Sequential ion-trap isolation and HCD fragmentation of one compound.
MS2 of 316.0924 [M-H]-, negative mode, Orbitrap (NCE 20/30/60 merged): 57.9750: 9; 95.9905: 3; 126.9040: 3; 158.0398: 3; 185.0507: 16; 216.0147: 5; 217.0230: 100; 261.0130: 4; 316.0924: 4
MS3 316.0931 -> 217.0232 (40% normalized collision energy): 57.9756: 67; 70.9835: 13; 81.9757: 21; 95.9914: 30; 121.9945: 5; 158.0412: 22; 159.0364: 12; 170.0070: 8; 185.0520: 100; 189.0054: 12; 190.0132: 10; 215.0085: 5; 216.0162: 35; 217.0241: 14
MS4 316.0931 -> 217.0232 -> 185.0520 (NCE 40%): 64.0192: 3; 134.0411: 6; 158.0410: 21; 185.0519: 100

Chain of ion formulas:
C16H15FN3OS- -(C5H9NO)-> C11H6FN2S- -(S)-> C11H6FN2-
1. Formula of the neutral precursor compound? C16H16FN3OS
2. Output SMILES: CC(C)(C)NC(=O)c1csc2nc(-c3ccc(F)cc3)cn12
